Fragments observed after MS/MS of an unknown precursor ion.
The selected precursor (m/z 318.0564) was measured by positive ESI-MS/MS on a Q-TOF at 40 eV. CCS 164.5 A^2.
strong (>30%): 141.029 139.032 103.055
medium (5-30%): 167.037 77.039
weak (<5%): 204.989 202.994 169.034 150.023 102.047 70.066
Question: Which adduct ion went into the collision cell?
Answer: [M+H]+
Question: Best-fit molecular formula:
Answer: C13H16ClNO4S
Question: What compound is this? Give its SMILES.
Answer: S(=O)(=O)(c1cc(C)c(Cl)cc1C)N1CCCC1C(=O)O
Question: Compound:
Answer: 1-(4-chloro-2,5-dimethylbenzenesulfonyl)pyrrolidine-2-carboxylic acid
